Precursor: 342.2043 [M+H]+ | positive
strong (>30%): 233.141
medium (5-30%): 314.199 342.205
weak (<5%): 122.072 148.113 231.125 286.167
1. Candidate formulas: C17H23N7O (+1.8 ppm), C13H28FN3O6 (+2.4 ppm), C17H31N3S2 (+3.2 ppm), C13H31N3O5S (-4.2 ppm), C12H23F4N7 (+5.6 ppm); 32 CHNOPSFCl formulas within 10 ppm
2. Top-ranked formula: C17H23N7O
3. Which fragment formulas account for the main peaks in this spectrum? 233.141 C12H17N4O+
4. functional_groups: amide; pyrrolidine; pyrimidine
5. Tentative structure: CNc1nc(C)cc(C(=O)N2CCCC2Cn2cc(C3CC3)nn2)n1
6. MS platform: Bruker timsTOF Pro 2
7. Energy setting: 20 eV
8. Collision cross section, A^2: 180.3
